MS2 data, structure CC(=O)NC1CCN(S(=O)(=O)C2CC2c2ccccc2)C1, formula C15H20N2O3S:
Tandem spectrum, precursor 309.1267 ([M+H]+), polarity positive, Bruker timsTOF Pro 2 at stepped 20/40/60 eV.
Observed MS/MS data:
M (5-30%)	309.127
S (30-100%)	91.054 115.055 117.070 267.117
